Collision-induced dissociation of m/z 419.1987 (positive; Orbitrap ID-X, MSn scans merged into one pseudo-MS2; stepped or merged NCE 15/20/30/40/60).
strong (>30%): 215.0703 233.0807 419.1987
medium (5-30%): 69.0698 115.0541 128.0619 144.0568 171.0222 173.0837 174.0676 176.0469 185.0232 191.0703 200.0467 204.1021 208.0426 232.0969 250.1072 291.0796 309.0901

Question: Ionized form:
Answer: [M+H]+
Question: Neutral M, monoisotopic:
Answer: 418.1926
Question: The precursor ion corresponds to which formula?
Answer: C22H31N2O4S+
Question: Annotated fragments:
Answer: 250.1072 C13H16NO4+; 233.0807 C13H13O4+; 215.0703 C13H11O3+; 173.0837 C11H11NO+; 171.0222 C6H7N2O2S+
Question: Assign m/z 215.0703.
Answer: C13H11O3+
Question: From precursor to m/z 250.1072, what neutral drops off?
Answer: C9H15NS
Question: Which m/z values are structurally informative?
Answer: 69.0698 = prenyl cation
Question: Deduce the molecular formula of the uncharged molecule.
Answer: C22H30N2O4S
Question: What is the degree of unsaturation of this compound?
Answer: 9
Question: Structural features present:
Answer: ester; methoxy; benzene ring
Question: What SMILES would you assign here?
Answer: COc1ccc(OC)c(C2NC(=S)NC(C)=C2C(=O)OC2CCC(C)C(C)C2)c1
